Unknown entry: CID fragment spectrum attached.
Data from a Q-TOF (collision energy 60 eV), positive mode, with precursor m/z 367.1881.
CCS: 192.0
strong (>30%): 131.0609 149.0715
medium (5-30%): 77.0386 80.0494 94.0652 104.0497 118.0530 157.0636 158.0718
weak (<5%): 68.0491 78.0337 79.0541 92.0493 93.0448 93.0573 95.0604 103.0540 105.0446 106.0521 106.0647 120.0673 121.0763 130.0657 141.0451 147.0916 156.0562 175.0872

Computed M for [M+H]+: 367.1881 - 1.0073 = 366.1808
formula_candidates=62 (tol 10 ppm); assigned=C19H22N6O2; error=+1.1 ppm; rdbe=12
Assigned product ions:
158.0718 C9H8N3+, loss of C10H15N3O2
149.0715 C8H9N2O+, loss of C11H14N4O
131.0609 C8H7N2+, loss of C11H16N4O2
118.0530 C7H6N2+, loss of C12H17N4O2
104.0497 C7H6N+, loss of C12H17N5O2
94.0652 C6H8N+, loss of C13H15N5O2
93.0448 C5H5N2+, loss of C14H18N4O2
80.0494 C5H6N+, loss of C14H17N5O2
77.0386 C6H5+, loss of C13H18N6O2
Fragments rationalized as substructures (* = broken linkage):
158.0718 *Cc1cccnc1-n1cccn1
94.0652 *Cc1cccnc1*
80.0494 *c1cccnc1*
Pretty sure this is CC1Cc2c(nn(C)c2C(=O)NCc2cccnc2-n2cccn2)C(C)O1 - formula checks out as C19H22N6O2.
